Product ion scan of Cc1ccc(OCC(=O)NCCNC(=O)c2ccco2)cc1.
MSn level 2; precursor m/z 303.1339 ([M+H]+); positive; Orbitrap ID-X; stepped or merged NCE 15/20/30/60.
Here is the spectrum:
44.0494(0.05)(C2H6N+) 84.0681(0.07)(C4H8N2+) 85.0521(0.39)(C4H7NO+) 91.0542(0.06)(C7H7+) 93.0699(0.05)(C7H9+) 95.0127(1.00)(C5H3O2+)
121.0648(0.23)(C8H9O+) 127.0501(0.04)(C5H7N2O2+) 137.0708(0.17)(C7H9N2O+) 138.0549(0.77)(C7H8NO2+) 167.0815(0.12)(C8H11N2O2+) 177.0660(0.04)(C9H9N2O2+)
191.1178(0.18)(C11H15N2O+) 192.1018(0.44)(C11H14NO2+) 285.1239(0.41)(C16H17N2O3+) 303.1344(0.68)(C16H19N2O4+)
